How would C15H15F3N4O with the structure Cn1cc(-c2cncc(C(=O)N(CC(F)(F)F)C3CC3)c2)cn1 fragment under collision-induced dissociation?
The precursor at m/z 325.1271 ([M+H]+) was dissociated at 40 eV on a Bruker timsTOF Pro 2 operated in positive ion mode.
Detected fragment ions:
158.0714=795
159.0793=999
172.0871=298
188.0822=363
198.1030=496
199.0995=289
297.0961=364
325.1267=286
